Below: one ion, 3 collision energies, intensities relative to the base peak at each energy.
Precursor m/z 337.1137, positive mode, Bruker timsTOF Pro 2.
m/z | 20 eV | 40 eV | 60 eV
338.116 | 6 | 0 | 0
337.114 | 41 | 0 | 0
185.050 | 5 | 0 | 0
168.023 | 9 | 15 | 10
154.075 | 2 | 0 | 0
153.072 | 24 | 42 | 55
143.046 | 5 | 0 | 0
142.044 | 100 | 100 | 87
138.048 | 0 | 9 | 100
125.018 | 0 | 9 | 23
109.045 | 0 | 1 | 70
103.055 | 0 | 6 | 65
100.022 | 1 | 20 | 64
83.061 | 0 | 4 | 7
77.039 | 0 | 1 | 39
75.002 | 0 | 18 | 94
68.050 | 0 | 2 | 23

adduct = [M+H]+
fragments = 168.023 C6H6N3OS+, 153.072 C9H10FO+, 142.044 C5H8N3S+, 109.045 C7H6F+, 103.055 C8H7+
formula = C15H17FN4O2S
smiles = C1(c2nnc(NC(=O)NC(C)c3ccc(OC)c(F)c3)s2)CC1
